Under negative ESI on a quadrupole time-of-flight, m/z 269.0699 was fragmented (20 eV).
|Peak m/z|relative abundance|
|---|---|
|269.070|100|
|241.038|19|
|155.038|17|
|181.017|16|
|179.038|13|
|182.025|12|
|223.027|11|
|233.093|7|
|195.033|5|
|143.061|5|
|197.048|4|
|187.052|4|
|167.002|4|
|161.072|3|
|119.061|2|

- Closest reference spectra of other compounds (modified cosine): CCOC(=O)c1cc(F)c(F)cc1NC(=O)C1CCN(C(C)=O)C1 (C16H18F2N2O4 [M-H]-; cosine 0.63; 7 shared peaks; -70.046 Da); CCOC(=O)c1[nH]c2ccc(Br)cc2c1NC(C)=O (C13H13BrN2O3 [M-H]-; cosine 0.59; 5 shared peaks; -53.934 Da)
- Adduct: [M-H]-
- Formula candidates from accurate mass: C12H15ClN2O3 (+0.2 ppm), C8H13F3N4OS (+3.6 ppm), C8H16F2N4S2 (-4.7 ppm), C12H18Cl2F2 (+6.7 ppm), C10H11F5N2O (-7.3 ppm); 31 CHNOPSFCl formulas within 10 ppm
- Proposed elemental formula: C12H15ClN2O3
- Key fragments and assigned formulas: 241.038 C10H10ClN2O3-, 181.017 C8H6ClN2O-, 155.038 C7H8ClN2-
- Substructures: ester, amide, aniline nitrogen, benzene ring, aryl chloride
- Putative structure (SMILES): CCOC(=O)CNc1cc(NC(C)=O)ccc1Cl
